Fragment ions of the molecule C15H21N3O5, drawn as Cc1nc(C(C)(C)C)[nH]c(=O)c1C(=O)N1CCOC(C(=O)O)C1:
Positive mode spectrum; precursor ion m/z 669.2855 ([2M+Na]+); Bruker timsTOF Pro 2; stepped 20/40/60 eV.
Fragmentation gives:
68.0502 <6> = C4H6N+; 100.0766 <2> = C5H10NO+; 196.1457 <4> = C10H18N3O+; 215.0793 <15> = C10H12N2NaO2+; 346.1374 <100> = C15H21N3NaO5+
CCS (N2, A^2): 257.5
